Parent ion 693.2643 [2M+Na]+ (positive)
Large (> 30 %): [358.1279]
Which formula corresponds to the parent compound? C18H17N5O2
Main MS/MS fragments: 358.1279 C18H17N5NaO2+
Count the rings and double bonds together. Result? 13
Instrument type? Bruker timsTOF Pro 2
Collision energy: stepped 20/40/60 eV
Collision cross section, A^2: 268.1
